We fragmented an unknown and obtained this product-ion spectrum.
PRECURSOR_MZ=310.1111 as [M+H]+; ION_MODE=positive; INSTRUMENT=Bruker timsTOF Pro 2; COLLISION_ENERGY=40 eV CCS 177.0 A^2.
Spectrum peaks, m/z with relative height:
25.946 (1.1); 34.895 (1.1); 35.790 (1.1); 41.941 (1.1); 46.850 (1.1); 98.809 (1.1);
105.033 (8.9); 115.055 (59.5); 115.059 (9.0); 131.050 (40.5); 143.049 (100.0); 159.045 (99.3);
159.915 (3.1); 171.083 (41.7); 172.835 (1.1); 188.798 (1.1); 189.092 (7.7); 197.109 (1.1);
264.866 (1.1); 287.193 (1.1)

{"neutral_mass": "309.1035", "precursor_ion": "C15H20NO4S+", "fragments": "143.049 C10H7O+; 115.055 C9H7+", "formula": "C15H19NO4S", "rdbe": "7", "groups": "alcohol, sulfonamide, benzene ring", "smiles": "S(=O)(=O)(NCC(C)O)c1ccc(OCC)c2ccccc12", "name": "4-ethoxy-N-(2-hydroxypropyl)naphthalene-1-sulfonamide"}
